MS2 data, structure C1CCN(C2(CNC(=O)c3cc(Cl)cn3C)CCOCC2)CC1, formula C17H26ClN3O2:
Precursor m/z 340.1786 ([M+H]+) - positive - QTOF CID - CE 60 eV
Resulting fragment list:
# mz|rel_int|ion
78.035|12|C5H4N+
86.097|21|C5H12N+
87.000|14|
97.065|4|C6H9O+
114.011|28|C5H5ClN+
142.006|100|C6H5ClNO+
